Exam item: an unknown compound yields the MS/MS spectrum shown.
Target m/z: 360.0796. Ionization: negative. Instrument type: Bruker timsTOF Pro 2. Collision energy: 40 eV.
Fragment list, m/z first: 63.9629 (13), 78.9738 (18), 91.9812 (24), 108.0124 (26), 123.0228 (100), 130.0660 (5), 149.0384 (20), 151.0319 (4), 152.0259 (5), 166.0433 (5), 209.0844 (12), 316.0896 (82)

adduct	[M-H]-
formula	C14H20ClN3O4S
smiles	CN(C)S(=O)(=O)N1CCN(Cc2c(Cl)cccc2C(=O)O)CC1
name	3-chloro-2-{[4-(dimethylsulfamoyl)piperazin-1-yl]methyl}benzoic acid
